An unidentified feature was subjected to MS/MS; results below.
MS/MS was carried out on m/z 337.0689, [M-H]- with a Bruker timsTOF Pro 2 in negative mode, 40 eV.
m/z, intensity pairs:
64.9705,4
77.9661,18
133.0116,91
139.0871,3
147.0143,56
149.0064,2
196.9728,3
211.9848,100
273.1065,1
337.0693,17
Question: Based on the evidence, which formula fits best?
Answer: C15H18N2O3S2
Question: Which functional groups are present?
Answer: lactam, sulfonamide, benzene ring, thiophene
Question: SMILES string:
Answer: CN1CCC(CNS(=O)(=O)c2cc3ccccc3s2)CC1=O
